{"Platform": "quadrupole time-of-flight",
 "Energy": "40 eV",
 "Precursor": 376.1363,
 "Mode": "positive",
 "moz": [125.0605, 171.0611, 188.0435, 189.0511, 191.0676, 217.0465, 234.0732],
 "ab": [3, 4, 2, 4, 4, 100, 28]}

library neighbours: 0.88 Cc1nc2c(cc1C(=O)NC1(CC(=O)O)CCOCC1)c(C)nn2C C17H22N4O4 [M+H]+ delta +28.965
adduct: [M+H]+
formula: C20H19F2NO4
fragments: 234.0732 C13H10F2NO+, 217.0465 C13H7F2O+, 191.0676 C12H9F2+, 189.0511 C12H7F2+
groups: carboxylic acid; amide; benzene ring; aryl fluoride
smiles: O=C(O)CC1(NC(=O)c2ccc(-c3ccc(F)cc3)cc2F)CCOCC1
